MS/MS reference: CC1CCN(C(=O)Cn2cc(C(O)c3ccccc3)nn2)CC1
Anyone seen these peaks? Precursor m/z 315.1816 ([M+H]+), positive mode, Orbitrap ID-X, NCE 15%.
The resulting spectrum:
140.1070, 1000 <C8H14NO+>
98.0965, 451 <C6H12N+>
269.1652, 373
126.0914, 95 <C7H12NO+>
167.1181, 90
241.1703, 84
112.1122, 67 <C7H14N+>
315.1819, 41 <C17H23N4O2+>
